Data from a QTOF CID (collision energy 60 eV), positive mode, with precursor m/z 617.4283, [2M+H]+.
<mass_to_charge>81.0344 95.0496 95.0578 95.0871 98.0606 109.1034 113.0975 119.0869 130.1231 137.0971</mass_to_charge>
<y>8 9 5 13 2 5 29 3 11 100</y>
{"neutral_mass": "308.2100", "formula": "C17H28N2O3", "smiles": "C1CC(C(C)NC(=O)NC(c2ccco2)C(C)(C)C)CCO1"}
